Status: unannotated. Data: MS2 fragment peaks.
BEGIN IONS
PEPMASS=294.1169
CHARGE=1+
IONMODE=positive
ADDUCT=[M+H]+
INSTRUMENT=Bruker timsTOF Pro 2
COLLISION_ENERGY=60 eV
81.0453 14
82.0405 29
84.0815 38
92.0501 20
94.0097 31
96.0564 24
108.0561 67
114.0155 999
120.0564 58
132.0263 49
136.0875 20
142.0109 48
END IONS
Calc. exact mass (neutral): 293.1088. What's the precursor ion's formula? C13H14F2N5O+. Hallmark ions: 84.0815 = tetrahydropyridinium (piperidine type). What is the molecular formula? C13H13F2N5O. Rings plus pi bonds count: 9. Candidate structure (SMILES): O=C(c1ncc(F)cc1F)N1CCCCC1c1nc[nH]n1.
